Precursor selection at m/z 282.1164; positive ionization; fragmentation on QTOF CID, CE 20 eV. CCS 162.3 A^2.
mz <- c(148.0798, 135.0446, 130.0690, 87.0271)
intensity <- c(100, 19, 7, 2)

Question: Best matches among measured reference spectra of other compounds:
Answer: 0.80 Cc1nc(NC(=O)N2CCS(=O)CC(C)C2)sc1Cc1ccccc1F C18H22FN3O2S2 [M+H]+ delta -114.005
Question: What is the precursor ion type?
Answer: [M+H]+
Question: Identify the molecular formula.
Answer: C14H19NO3S
Question: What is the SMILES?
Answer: Cc1ccc(O)c(C(=O)N2CCS(=O)CCC2C)c1
